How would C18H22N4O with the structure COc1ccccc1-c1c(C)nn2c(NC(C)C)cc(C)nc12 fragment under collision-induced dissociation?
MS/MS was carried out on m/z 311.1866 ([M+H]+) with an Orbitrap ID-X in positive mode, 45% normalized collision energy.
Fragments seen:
dominant, >30%:
254.1162 [C14H14N4O+] 269.1398 [C15H17N4O+]
intermediate, 5-30%:
213.0898 228.1132 238.1212 296.1637 [C17H20N4O+] 311.1868 [C18H23N4O+]
minor, <5%:
239.0929
